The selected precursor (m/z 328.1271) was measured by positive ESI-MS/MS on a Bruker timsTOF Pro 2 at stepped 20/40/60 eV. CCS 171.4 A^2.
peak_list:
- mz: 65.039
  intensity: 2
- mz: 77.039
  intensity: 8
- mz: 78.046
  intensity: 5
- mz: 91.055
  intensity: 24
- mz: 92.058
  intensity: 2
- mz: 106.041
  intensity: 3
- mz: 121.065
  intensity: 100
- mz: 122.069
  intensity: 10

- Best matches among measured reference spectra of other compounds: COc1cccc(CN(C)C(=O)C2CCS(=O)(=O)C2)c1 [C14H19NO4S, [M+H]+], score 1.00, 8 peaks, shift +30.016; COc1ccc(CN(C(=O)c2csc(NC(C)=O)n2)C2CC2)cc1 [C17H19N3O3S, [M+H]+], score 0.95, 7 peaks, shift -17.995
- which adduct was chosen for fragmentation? [M+H]+
- Neutral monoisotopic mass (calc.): 327.1195
- What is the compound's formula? C15H16F3N3O2
- Major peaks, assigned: 121.065 C8H9O+; 91.055 C7H7+; 77.039 C6H5+
- Which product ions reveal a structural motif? 91.055 = benzyl/tropylium, 77.039 = phenyl
- What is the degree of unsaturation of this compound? 8
- Predicted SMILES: COc1cccc(CN(C)C(=O)c2[nH]nc(C(F)(F)F)c2C)c1
- Proper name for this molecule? N-[(3-methoxyphenyl)methyl]-N,4-dimethyl-3-(trifluoromethyl)-1H-pyrazole-5-carboxamide
